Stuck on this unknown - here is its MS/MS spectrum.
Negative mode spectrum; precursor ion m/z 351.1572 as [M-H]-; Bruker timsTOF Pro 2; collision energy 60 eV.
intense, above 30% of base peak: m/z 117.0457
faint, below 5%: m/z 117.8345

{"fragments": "117.0457 C7H5N2-", "formula": "C18H20N6O2", "rdbe": "12", "groups": "amide; methoxy; pyridine; pyrrolidine; pyrimidine", "smiles": "COC1CC(CNC(=O)c2ccc3cc[nH]c3n2)N(c2ccncn2)C1"}
